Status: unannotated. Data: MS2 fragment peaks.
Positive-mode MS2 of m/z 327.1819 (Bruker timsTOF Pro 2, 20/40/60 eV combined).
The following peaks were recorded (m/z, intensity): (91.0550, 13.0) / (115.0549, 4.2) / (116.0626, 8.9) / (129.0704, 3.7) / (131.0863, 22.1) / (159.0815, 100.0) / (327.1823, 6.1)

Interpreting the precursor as [M+H]+ gives M = 327.1819 - 1.0073, i.e. 326.1746 Da.
Mass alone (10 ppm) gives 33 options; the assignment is C18H22N4O2, error +1.1 ppm, RDBE 10.
Formulas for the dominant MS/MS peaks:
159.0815 C11H11O+, loss of C7H12N4O
131.0863 C10H11+, loss of C8H12N4O2
129.0704 C10H9+, loss of C8H14N4O2
116.0626 C9H8+, loss of C9H15N4O2
115.0549 C9H7+, loss of C9H16N4O2
91.0550 C7H7+, loss of C11H16N4O2; benzyl/tropylium
These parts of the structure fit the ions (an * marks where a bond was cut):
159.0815 *C(=O)c1ccc(C)c2c1CCC2
131.0863 *c1ccc(C)c2c1CCC2
129.0704 *c1ccc(C)c2c1CCC2
116.0626 *c1ccc(*)c2c1CCC2
The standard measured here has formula C18H22N4O2 and structure Cc1ccc(C(=O)N2CCOCC2c2ncnn2C)c2c1CCC2.
